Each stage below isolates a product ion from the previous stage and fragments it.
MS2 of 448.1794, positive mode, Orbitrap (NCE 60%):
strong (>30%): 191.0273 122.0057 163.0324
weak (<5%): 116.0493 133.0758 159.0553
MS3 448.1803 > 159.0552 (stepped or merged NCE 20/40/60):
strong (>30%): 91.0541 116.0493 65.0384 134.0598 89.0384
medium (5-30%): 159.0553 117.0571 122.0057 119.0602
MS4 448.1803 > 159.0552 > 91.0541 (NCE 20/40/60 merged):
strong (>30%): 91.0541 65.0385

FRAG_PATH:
C24H26N5O2S+ -(C15H19N3OS)-> C9H7N2O+ -(C2N2O)-> C7H7+
adduct	[M+H]+
formula	C24H25N5O2S
smiles	Cc1ccccc1-c1noc(CC2CCCN(C(=O)c3cc(-c4cccs4)nn3C)C2)n1
